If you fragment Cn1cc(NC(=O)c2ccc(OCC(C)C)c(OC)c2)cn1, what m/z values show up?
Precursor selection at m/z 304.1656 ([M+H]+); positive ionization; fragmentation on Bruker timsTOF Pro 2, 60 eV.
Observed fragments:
[picco 67.0550 int. 105; picco 77.0388 int. 406; picco 80.0257 int. 123; picco 93.0338 int. 213; picco 108.0208 int. 999; picco 110.0362 int. 152; picco 123.0444 int. 854; picco 151.0395 int. 649]
CCS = 181.3
